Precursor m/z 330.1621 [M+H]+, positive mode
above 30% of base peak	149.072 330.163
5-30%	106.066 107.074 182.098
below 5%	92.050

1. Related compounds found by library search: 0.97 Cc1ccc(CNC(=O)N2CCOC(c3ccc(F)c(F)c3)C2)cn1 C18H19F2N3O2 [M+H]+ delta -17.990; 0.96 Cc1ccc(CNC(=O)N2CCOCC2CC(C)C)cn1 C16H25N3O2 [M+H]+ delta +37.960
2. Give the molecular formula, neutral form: C18H20FN3O2
3. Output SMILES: Cc1ccc(CNC(=O)N2CCOC(c3ccccc3F)C2)cn1
4. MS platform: Bruker timsTOF Pro 2
5. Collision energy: 20/40/60 eV combined
6. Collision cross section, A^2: 182.6
